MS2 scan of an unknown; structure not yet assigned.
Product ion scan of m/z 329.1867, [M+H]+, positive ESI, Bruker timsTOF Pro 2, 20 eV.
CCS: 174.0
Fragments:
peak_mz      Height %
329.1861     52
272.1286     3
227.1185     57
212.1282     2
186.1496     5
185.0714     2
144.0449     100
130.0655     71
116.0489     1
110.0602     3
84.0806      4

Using [M+H]+, the arithmetic 329.1867 - 1.0073 gives 328.1794 Da for M.
Searched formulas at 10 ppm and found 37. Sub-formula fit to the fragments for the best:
C10H26FN6O3P +1.9 ppm, 70%
C19H24N2O3 +2.2 ppm, 99%
C13H25N6O2P +5.4 ppm, 57%
C12H21FN8O2 +6.9 ppm, 56%
Scoring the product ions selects C19H24N2O3 (mass error +2.2 ppm, RDBE 9).
Product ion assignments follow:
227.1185 C14H15N2O+, loss of C5H10O2
186.1496 C10H20NO2+, loss of C9H5NO
144.0449 C9H6NO+, loss of C10H19NO2
84.0806 C5H10N+, loss of C14H15NO3; tetrahydropyridinium (piperidine type)
Portions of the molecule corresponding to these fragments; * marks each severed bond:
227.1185 *C1CCN(C(=O)c2cccc3cc[nH]c23)CC1
186.1496 *N1CCC(OCC2CCCO2)CC1
144.0449 *C(=O)c1cccc2cc[nH]c12
84.0806 *C1CCN(*)CC1
Pretty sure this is O=C(c1cccc2cc[nH]c12)N1CCC(OCC2CCCO2)CC1 - formula checks out as C19H24N2O3.
